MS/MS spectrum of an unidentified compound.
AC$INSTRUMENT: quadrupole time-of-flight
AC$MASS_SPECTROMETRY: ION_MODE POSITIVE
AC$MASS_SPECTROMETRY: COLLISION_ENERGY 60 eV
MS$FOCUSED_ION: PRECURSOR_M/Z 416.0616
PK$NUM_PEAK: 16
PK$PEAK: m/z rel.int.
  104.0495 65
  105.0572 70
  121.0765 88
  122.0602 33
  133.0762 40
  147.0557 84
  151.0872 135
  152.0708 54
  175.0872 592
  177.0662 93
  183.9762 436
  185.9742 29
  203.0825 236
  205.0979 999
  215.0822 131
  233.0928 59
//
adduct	[M+H]+
formula	C19H18BrN3O3
smiles	O=C(Nc1cnc2c(c1)COCC2)C1CC(=O)N(c2cccc(Br)c2)C1
